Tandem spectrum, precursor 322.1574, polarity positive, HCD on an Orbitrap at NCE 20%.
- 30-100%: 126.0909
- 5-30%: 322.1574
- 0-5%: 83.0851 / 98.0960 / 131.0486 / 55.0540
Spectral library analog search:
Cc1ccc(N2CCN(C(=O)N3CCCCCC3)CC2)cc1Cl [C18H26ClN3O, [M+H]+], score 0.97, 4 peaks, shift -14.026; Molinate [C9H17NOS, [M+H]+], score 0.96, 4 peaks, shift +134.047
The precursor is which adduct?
[M+H]+
Computed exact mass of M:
321.1511
Give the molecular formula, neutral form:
C16H23N3O2S
Which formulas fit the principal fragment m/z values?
126.0909 C7H12NO+
SMILES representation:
O=C(c1cccs1)N1CCN(C(=O)N2CCCCCC2)CC1
